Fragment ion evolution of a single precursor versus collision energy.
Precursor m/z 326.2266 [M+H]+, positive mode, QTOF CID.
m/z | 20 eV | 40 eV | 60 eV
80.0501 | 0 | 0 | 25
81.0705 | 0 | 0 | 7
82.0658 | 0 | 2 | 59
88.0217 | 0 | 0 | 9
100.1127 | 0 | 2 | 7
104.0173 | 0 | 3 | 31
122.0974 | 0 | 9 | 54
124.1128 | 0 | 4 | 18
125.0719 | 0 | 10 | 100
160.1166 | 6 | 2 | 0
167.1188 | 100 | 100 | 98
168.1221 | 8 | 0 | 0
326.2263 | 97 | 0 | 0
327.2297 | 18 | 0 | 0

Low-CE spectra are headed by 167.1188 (C9H15N2O+); high-CE spectra are headed by 125.0719 (C6H9N2O+).
Main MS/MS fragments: 167.1188 C9H15N2O+; 125.0719 C6H9N2O+; 124.1128 C8H14N+; 122.0974 C8H12N+; 104.0173 C3H6NOS+; 82.0658 C5H8N+; 80.0501 C5H6N+
Best-fit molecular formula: C17H31N3OS
What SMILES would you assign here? C1(N2CCC(CNC(=O)N3CCSC(CC)(CC)C3)C2)CC1
